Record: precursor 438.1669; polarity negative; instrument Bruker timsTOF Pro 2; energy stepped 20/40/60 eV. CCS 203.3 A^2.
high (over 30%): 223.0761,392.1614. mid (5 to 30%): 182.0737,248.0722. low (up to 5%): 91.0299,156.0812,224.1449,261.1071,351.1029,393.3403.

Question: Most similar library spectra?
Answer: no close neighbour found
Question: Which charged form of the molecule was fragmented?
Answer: [M+HCOO]-
Question: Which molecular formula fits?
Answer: C22H23N3O4
Question: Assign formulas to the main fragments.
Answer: 392.1614 C22H22N3O4-, 223.0761 C15H11O2-, 91.0299 C5H3N2-
Question: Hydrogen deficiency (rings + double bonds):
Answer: 13
Question: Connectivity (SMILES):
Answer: Cc1nnc(C2CC(O)CN2C(=O)COc2ccccc2Cc2ccccc2)o1
Question: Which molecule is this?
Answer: 2-(2-benzylphenoxy)-1-[(2R,4R)-4-hydroxy-2-(5-methyl-1,3,4-oxadiazol-2-yl)pyrrolidin-1-yl]ethan-1-one
